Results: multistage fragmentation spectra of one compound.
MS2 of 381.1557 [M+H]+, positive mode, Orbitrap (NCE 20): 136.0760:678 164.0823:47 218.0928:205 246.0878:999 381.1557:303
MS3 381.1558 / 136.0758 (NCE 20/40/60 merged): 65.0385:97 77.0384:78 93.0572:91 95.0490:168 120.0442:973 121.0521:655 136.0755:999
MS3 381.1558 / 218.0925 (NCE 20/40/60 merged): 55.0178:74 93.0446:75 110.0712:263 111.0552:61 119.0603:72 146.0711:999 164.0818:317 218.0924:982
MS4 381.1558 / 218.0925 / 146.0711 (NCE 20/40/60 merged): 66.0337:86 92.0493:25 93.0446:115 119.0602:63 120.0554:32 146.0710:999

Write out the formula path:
C20H21N4O4+, minus C12H11N3O3 gives C8H10NO+
C20H21N4O4+, minus C9H9NO2 gives C11H12N3O2+, minus C3H4O2 gives C8H8N3+
FORMULA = C20H20N4O4
SMILES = COc1ccccc1N1CC(C(=O)N2CCC(=O)Nc3ccncc32)CC1=O
